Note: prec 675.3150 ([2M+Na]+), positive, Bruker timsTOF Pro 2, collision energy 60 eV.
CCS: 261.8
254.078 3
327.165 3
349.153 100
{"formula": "C19H22N2O3"}
